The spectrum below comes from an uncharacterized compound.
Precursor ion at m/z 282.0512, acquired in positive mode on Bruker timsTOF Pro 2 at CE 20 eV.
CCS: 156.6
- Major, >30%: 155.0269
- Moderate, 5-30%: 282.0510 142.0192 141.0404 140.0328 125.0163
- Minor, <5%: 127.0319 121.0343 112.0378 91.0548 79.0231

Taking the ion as [M+H]+, the neutral mass is 282.0512 - 1.0073 = 281.0439 Da.
Taking C11H11ClF3NO2 from the 39 candidates at 10 ppm (+3.1 ppm error, RDBE 5).
Assign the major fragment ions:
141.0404 C4H6F3NO+, loss of C7H6ClO
140.0328 C4H5F3NO+, loss of C7H7ClO
So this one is 2-(2-chloro-6-methylphenoxy)-N-(2,2,2-trifluoroethyl)acetamide, C11H11ClF3NO2, with SMILES c1(Cl)cccc(C)c1OCC(=O)NCC(F)(F)F.
